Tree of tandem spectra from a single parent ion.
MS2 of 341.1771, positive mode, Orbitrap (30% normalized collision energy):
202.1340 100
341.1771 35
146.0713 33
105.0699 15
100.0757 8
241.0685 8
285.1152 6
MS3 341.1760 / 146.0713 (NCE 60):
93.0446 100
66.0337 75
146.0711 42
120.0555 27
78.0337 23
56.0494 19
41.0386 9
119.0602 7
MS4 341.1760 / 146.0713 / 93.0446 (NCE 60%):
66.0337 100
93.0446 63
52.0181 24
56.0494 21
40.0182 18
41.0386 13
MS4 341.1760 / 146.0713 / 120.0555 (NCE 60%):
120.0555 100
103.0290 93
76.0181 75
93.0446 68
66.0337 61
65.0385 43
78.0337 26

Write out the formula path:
C19H22FN4O+, minus C11H14FNO gives C8H8N3+, minus C3H3N gives C5H5N2+
C19H22FN4O+, minus C11H14FNO gives C8H8N3+, minus C2H2 gives C6H6N3+
adduct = [M+H]+
formula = C19H21FN4O
smiles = c1(CCNC(=O)c2ccccc2F)nc2cccnc2n1CC(C)C
name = 2-FLUORO-N-{2-[3-(2-METHYLPROPYL)-3H-IMIDAZO[4,5-B]PYRIDIN-2-YL]ETHYL}BENZAMIDE
